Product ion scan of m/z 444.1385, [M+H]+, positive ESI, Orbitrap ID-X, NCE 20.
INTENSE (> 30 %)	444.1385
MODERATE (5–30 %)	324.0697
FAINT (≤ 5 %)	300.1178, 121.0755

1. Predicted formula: C20H16F3N7O2
2. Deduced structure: O=C(c1nc2nc(-c3ccco3)cc(C(F)(F)F)n2n1)N1CCN(c2ccccn2)CC1
3. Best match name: 1-[5-(FURAN-2-YL)-7-(TRIFLUOROMETHYL)-[1,2,4]TRIAZOLO[1,5-A]PYRIMIDINE-2-CARBONYL]-4-(PYRIDIN-2-YL)PIPERAZINE
